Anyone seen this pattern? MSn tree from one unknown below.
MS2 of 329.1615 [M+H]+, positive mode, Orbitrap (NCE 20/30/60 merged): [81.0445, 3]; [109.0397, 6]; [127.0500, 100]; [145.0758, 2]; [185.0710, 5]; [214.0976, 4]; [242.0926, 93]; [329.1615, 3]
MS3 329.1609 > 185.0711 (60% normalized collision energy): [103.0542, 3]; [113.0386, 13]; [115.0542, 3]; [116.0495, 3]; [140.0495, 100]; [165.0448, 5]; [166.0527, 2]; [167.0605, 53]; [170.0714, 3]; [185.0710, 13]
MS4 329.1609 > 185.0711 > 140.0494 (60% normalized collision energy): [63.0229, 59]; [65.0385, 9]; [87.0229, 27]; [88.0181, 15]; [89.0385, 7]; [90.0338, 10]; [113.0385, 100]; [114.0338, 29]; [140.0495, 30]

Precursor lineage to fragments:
C17H21N4O3+ -(C6H12N2O2)-> C11H9N2O+ -(CH3NO)-> C10H6N+
- Molecular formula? C17H20N4O3
- Structure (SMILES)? Cc1ccc(NC(=O)c2cn(C)cn2)cc1C(=O)N1CCOCC1
